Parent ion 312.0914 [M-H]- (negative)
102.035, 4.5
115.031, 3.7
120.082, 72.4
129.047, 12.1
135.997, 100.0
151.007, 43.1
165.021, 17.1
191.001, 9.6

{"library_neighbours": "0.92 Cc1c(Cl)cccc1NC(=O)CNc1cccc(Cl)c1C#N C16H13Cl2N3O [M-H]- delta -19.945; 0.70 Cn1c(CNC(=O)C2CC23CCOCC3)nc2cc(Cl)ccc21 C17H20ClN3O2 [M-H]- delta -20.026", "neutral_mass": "313.0982", "candidate_formulas": "C17H16ClN3O (+1.6 ppm), C13H22Cl2FNO2 (-7.9 ppm), C14H20ClN3OS (-9.2 ppm); 46 CHNOPSFCl formulas within 10 ppm", "formula": "C17H16ClN3O", "fragments": "191.001 C9H4ClN2O-; 165.021 C8H6ClN2-; 151.007 C7H4ClN2-; 135.997 C7H3ClN-; 129.047 C8H5N2-; 120.082 C8H10N-; 115.031 C7H3N2-; 102.035 C7H4N-", "smiles": "CCc1ccccc1NC(=O)CNc1cccc(Cl)c1C#N", "instrument": "Bruker timsTOF Pro 2", "collision_energy": "40 eV", "ccs": "171.0"}
